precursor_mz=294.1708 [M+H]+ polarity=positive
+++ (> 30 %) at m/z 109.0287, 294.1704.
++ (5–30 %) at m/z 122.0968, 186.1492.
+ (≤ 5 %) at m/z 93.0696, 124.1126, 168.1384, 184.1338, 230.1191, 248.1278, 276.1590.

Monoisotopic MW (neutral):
293.1627
Formulas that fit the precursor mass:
C16H23NO4 (+2.8 ppm), C14H28FNS2 (-4.1 ppm), C11H24ClN5O2 (+5.7 ppm), C17H24FNS (+7.4 ppm), C11H21F2N5O2 (-9.6 ppm); 15 CHNOPSFCl formulas within 10 ppm
Anyone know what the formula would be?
C16H23NO4
What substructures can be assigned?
amide; alcohol; piperidine; furan
Name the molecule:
3-ethoxy-7-(2-methylfuran-3-carbonyl)-7-azaspiro[3.5]nonan-1-ol
Structural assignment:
CCOC1CC(O)C12CCN(C(=O)c1ccoc1C)CC2
Which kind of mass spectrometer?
Bruker timsTOF Pro 2
Which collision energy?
20 eV
Collision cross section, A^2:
169.4
